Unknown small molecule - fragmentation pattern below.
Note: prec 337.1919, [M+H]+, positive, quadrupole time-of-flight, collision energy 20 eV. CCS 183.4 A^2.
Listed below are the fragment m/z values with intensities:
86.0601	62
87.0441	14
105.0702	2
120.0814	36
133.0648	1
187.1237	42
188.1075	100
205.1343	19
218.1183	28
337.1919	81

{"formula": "C21H24N2O2", "smiles": "N1(C(=O)CCCNC(=O)CCc2ccccc2)Cc2ccccc2C1"}
